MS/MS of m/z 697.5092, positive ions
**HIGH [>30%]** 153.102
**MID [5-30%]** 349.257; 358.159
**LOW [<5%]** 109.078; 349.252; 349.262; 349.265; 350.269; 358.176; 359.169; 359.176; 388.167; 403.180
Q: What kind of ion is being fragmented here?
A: [2M+H]+
Q: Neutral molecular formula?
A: C19H32N4O2
Q: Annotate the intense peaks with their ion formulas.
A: 153.102 C8H13N2O+
Q: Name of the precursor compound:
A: 2-(4-{[(1-cyclopropanecarbonyl-3-ethylpiperidin-4-yl)amino]methyl}-3,5-dimethyl-1H-pyrazol-1-yl)ethan-1-ol
Q: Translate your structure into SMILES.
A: CCC1CN(C(=O)C2CC2)CCC1NCc1c(C)nn(CCO)c1C
Q: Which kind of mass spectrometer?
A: Bruker timsTOF Pro 2
Q: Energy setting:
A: stepped 20/40/60 eV
Q: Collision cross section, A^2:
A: 259.9
